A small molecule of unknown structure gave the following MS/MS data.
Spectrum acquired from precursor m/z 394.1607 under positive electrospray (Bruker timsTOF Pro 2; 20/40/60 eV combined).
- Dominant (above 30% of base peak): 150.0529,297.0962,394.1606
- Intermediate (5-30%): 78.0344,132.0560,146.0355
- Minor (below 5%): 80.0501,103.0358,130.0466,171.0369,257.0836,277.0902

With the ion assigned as [M+H]+, the free molecule has mass 394.1607 - 1.0073 = 393.1534.
Elemental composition C17H18F3N7O (+2.4 ppm, RDBE 11), picked from 114 formulas within 10 ppm.
Candidate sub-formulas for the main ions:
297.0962 C13H12F3N4O+, loss of C4H7N3
277.0902 C13H11F2N4O+, loss of C4H8FN3
257.0836 C13H10FN4O+, loss of C4H9F2N3
150.0529 C6H7F3N+, loss of C11H12N6O
146.0355 C7H4N3O+, loss of C10H15F3N4
132.0560 C7H6N3+, loss of C10H13F3N4O
130.0466 C6H6F2N+, loss of C11H13FN6O
Fragment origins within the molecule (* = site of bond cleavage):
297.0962 *CN1CCC(c2nc(-c3ccccn3)no2)(C(F)(F)F)C1
150.0529 *CN1CCC(*)(C(F)(F)F)C1
146.0355 *c1nc(-c2ccccn2)no1
Spectrum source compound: c1(-c2ccccn2)noc(C2(C(F)(F)F)CCN(Cc3ncnn3CC)C2)n1, C17H18F3N7O.
Similar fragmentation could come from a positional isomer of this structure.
